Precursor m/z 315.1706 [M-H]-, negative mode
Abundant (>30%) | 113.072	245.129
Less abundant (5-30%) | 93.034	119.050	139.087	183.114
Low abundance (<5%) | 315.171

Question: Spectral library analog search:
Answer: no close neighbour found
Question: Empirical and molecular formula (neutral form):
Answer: C18H24N2O3
Question: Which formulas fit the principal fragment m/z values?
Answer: 245.129 C14H17N2O2-; 183.114 C9H15N2O2-; 139.087 C7H11N2O-; 119.050 C8H7O-; 113.072 C5H9N2O-; 93.034 C6H5O-
Question: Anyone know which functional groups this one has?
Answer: amide; benzene ring; pyrrolidine
Question: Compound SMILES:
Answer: CCCC(=O)N1CCCC1C(=O)NC1COc2ccccc2C1
Question: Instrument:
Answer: Orbitrap ID-X
Question: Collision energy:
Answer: NCE 30
